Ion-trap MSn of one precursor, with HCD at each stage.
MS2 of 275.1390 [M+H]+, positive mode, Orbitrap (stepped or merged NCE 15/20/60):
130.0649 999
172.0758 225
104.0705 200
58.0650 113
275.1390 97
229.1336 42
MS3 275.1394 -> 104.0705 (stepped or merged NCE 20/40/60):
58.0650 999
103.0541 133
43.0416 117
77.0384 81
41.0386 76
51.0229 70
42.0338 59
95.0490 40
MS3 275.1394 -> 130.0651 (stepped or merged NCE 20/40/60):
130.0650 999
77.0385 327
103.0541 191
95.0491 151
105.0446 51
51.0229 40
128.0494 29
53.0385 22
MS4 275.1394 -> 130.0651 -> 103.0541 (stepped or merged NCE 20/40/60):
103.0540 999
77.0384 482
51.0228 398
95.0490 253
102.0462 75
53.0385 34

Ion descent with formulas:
C15H19N2O3+ -(C11H9NO)-> C4H10NO2+
C15H19N2O3+ -(C6H11NO3)-> C9H8N+ -(CHN)-> C8H7+
Empirical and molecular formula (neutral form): C15H18N2O3
State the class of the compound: Organic acids and derivatives > Carboxylic acids and derivatives > Amino acids, peptides, and analogues
Structure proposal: CCC(NC(=O)CCc1c[nH]c2ccccc12)C(=O)O
